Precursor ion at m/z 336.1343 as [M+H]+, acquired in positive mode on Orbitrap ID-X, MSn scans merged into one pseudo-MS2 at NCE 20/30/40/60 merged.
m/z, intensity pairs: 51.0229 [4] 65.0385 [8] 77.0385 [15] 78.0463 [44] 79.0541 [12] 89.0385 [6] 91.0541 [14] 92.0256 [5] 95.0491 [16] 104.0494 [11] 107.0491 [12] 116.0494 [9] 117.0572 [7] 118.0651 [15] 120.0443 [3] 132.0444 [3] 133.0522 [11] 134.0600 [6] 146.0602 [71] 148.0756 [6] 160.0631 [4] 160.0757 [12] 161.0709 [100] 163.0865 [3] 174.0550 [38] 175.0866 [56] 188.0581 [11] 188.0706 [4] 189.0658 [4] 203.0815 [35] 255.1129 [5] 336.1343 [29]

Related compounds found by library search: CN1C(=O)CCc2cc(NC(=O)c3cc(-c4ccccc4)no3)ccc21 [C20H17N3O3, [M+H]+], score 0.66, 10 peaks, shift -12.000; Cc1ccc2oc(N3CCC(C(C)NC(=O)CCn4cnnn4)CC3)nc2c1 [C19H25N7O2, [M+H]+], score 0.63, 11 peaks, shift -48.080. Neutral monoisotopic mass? 335.1270. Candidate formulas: C19H17N3O3 (+0.1 ppm), C11H19ClFN7O2 (-0.8 ppm), C14H18ClN7O (+2.6 ppm); 28 CHNOPSFCl formulas within 5 ppm. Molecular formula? C19H17N3O3. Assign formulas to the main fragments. 203.0815 C11H11N2O2+; 175.0866 C10H11N2O+; 174.0550 C10H8NO2+; 161.0709 C9H9N2O+; 146.0602 C9H8NO+; 95.0491 C6H7O+; 78.0463 C6H6+; 77.0385 C6H5+. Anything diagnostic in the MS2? 77.0385 = phenyl. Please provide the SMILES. COc1ccccc1-c1cc(CNc2nc3cc(C)ccc3o2)on1.
